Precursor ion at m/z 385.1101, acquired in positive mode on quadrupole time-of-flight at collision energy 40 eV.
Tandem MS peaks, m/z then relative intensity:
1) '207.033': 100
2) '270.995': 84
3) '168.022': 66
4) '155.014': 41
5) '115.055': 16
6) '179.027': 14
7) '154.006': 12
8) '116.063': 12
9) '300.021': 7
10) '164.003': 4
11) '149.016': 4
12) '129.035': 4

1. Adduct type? [M+H]+
2. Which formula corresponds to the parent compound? C16H21ClN4O3S
3. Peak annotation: 300.021 C11H11ClN3O3S+, 270.995 C10H8ClN2O3S+, 207.033 C10H8ClN2O+
4. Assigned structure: COc1ccc(Cl)cc1-n1cc(S(=O)(=O)N2CCC(N)CC2C)cn1
